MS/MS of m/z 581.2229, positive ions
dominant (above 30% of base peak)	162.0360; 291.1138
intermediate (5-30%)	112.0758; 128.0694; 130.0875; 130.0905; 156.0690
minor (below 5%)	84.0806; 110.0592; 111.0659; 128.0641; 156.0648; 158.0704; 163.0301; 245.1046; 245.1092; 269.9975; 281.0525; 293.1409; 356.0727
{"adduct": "[2M+H]+", "formula": "C15H15FN2O3", "diagnostic_ions": "84.0806 = tetrahydropyridinium (piperidine type)", "groups": "carboxylic acid, amide, benzene ring, indole, piperidine, aryl fluoride", "smiles": "c1ccc2[nH]c(C(=O)N3CCC(C(=O)O)CC3)cc2c1F", "instrument": "Bruker timsTOF Pro 2", "collision_energy": "20/40/60 eV combined", "ccs": "221.8"}
